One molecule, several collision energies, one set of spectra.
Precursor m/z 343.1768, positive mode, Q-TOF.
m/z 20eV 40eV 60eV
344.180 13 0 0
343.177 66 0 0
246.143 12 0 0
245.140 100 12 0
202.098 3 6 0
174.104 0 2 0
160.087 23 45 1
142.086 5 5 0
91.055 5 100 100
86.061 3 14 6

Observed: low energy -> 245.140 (C13H17N4O+) base peak; high energy -> 91.055 (C7H7+) base peak.
Adduct: [M+H]+
Formula: C18H22N4O3
Smiles: O=C(C1CCOC1)N1CCOCC1c1ncnn1Cc1ccccc1
